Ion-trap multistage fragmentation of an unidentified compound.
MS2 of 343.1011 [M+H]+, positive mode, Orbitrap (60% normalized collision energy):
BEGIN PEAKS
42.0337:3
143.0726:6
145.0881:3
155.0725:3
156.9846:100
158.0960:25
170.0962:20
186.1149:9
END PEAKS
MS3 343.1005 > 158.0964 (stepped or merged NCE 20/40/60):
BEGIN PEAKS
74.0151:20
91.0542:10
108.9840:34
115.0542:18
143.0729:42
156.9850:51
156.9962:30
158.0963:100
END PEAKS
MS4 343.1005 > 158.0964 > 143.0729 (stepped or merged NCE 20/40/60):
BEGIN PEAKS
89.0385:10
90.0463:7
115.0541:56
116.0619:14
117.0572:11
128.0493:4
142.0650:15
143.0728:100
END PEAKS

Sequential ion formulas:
C19H17ClFN2O+ -(C8H5ClFNO)-> C11H12N+ -(CH3)-> C10H9N+
Write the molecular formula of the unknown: C19H16ClFN2O
Q: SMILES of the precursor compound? c1(F)ccc(Cl)c(C(=O)N2CCc3cn(C)c4cccc(c34)C2)c1
Which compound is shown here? (2-CHLORO-5-FLUOROPHENYL)(1-METHYL-1,3,4,6-TETRAHYDRO-5H-AZEPINO[5,4,3-CD]INDOL-5-YL)METHANONE
